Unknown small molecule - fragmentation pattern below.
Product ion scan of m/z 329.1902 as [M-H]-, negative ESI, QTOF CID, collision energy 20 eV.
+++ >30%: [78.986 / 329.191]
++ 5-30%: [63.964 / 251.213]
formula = C16H30N2O3S
groups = amide; sulfonamide; piperidine; long alkyl chain
smiles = CS(=O)(=O)N1CCCCC1C(=O)NCC1CCCCCCC1
